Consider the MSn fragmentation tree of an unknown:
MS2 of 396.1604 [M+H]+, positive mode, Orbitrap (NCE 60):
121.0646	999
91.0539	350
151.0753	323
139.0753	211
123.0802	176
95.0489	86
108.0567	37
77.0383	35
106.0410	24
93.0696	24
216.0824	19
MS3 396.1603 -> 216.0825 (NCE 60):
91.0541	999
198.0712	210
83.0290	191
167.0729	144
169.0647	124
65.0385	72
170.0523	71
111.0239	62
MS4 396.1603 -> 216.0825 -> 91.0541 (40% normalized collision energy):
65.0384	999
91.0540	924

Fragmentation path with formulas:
C23H23FNO4+ -(C10H12O3)-> C13H11FNO+ -(C6H4FNO)-> C7H7+
{"formula": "C23H22FNO4", "smiles": "COc1ccc(OC)c(CN(C(C)=O)c2cc(F)ccc2Oc2ccccc2)c1"}
